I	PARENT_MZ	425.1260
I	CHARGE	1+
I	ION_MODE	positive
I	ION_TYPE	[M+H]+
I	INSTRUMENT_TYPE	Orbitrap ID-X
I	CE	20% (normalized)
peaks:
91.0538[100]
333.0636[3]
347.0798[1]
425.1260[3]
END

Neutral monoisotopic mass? 424.1190. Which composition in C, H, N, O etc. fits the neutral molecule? C23H21ClN2O4. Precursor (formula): C23H22ClN2O4+. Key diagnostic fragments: 91.0538 = benzyl/tropylium. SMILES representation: O=C(c1cc(=O)c(OCc2ccccc2)co1)N1CCN(c2cccc(Cl)c2)CC1.
